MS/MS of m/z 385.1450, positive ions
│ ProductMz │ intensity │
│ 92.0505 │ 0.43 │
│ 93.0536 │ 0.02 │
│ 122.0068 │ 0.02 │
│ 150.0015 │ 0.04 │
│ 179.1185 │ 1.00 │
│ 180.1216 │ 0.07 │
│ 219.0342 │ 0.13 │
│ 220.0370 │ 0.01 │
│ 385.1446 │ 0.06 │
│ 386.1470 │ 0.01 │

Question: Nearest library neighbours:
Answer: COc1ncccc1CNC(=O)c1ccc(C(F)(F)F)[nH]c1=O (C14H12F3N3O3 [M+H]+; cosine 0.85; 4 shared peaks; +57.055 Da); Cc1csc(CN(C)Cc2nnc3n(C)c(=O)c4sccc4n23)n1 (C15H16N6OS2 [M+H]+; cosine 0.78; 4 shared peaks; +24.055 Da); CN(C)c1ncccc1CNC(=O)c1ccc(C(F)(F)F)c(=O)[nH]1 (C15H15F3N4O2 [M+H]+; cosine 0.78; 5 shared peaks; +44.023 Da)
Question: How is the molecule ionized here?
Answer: [M+H]+
Question: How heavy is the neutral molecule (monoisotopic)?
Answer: 384.1368
Question: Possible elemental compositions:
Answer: C13H23F2N4O5P (+0.8 ppm), C18H20N6O2S (+2.3 ppm), C17H22ClFN4O3 (+3.3 ppm), C17H30ClFO2S2 (+4.5 ppm), C11H22F5N4O3P (+7.2 ppm); 126 CHNOPSFCl formulas within 10 ppm
Question: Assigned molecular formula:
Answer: C18H20N6O2S
Question: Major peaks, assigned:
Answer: 219.0342 C9H7N4OS+, 179.1185 C10H15N2O+, 92.0505 C6H6N+
Question: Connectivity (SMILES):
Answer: COCCN(Cc1cccnc1)Cc1nnc2n(C)c(=O)c3sccc3n12
Question: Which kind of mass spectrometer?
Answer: Bruker timsTOF Pro 2
Question: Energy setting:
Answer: stepped 20/40/60 eV
Question: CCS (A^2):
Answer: 185.2
